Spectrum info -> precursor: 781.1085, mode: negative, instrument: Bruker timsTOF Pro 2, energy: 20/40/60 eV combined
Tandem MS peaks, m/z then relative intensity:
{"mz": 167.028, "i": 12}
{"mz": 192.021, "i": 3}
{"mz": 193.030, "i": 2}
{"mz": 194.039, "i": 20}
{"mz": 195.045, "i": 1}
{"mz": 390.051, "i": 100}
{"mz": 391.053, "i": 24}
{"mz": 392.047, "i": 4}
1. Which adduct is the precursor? [2M-H]-
2. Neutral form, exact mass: 391.0573
3. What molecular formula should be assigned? C16H14FN5O2S2
4. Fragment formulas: 167.028 C7H7N2OS-
5. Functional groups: amide; thioether; benzene ring; pyrimidine; aryl fluoride
6. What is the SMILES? Cc1nc(SCc2nnc(C(=O)Nc3ccc(F)cc3)s2)nc(O)c1C
7. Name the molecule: N-(4-fluorophenyl)-5-{[(4-hydroxy-5,6-dimethylpyrimidin-2-yl)sulfanyl]methyl}-1,3,4-thiadiazole-2-carboxamide
